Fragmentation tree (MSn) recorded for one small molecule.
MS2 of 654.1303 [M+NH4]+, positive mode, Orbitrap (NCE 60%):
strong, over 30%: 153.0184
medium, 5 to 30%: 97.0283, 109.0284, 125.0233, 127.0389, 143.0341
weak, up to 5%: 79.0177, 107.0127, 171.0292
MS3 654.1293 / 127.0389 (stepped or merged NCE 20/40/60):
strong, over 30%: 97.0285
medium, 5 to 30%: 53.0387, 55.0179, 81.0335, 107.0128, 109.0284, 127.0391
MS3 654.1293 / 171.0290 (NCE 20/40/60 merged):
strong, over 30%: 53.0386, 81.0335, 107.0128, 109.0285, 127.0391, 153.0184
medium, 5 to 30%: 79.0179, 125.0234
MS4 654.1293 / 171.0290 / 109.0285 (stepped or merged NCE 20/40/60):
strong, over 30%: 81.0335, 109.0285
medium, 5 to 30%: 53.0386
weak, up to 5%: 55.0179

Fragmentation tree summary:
C27H28NO18+, minus C21H21NO15 gives C6H7O3+
C27H28NO18+, minus C20H21NO13 gives C7H7O5+, minus CH2O3 gives C6H5O2+
Which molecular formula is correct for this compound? C27H24O18. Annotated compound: 1,3,6-Tris-o-(3,4,5-trihydroxybenzoyl)hexopyranose. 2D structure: O=C(OCC1OC(OC(=O)c2cc(O)c(O)c(O)c2)C(O)C(OC(=O)c2cc(O)c(O)c(O)c2)C1O)c1cc(O)c(O)c(O)c1. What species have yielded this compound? Euphorbia lunulata, Euphorbia fischeriana, Euphorbia fischeri.
